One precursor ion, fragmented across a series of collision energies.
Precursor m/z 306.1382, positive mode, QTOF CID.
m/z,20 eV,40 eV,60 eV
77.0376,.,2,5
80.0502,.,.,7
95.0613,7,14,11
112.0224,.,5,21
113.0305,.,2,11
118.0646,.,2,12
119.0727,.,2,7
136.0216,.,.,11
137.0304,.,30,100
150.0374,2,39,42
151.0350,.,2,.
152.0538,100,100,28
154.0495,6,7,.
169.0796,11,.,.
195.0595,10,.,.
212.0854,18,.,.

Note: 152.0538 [C8H10NS+] is the top peak at low CE, replaced by 137.0304 [C7H7NS+] once the energy is high.
1. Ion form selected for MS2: [M+H]+
2. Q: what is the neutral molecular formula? C14H19N5OS
3. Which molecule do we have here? 3-[cyclopropyl(4-methyl-1,3-thiazol-2-yl)methyl]-1-[(3-methyl-1H-pyrazol-4-yl)methyl]urea
4. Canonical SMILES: Cc1csc(C(NC(=O)NCc2c[nH]nc2C)C2CC2)n1
